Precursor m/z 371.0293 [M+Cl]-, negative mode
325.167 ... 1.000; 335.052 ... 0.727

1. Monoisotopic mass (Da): 336.0602
2. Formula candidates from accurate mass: C18H12F4S (+0.9 ppm), C15H16N2O3S2 (-1.0 ppm), C11H20F3O2PS2 (+1.4 ppm); 56 CHNOPSFCl formulas within 5 ppm
3. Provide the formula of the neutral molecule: C15H16N2O3S2
4. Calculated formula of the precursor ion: C15H16ClN2O3S2-
5. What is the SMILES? CNS(=O)(=O)c1csc(C(=O)N2CCc3cccc(C)c32)c1
6. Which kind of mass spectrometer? Orbitrap ID-X
7. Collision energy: NCE 20
